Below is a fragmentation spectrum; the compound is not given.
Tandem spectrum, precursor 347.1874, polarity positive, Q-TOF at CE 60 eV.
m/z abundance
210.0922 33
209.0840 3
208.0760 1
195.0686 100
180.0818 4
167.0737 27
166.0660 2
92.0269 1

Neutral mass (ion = [M+H]+): 347.1874 - 1.0073 = 346.1801 Da.
Accurate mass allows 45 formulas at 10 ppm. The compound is C21H22N4O (+2.2 ppm, 13 rings plus double bonds).
Identify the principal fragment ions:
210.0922 C14H12NO+, loss of C7H11N3
180.0818 C13H10N+, loss of C8H13N3O
167.0737 C12H9N+, loss of C9H14N3O
Product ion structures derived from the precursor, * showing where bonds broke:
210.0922 *C(=O)c1ccccc1N(C)c1ccccc1
180.0818 *c1ccccc1N(C)c1ccccc1
167.0737 *c1ccccc1N(*)c1ccccc1
Everything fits CN(c1ccccc1)c1ccccc1C(=O)NC1CCc2[nH]ncc2C1, a C21H22N4O molecule.
